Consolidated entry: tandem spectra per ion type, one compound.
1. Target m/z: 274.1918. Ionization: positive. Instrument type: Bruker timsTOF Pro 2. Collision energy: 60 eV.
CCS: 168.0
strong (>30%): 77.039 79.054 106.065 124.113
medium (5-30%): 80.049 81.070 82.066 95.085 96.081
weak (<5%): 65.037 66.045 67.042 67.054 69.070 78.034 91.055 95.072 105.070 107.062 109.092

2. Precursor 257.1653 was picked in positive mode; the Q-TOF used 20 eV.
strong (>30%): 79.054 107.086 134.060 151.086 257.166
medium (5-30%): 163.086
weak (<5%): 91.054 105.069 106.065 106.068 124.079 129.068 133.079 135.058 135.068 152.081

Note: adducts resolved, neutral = 273.1845 from 274.1918 as [M+H]+; 273.1846 from 257.1653 as [M+H-NH3]+.
formula: C16H23N3O
fragments: from the [M+H-NH3]+ precursor, 163.086 C9H11N2O+; 151.086 C8H11N2O+; 134.060 C8H8NO+; 107.086 C8H11+; 79.054 C6H7+
smiles: Cc1cnc(C(=O)NC2CCC3(CC2)CC3N)cc1C
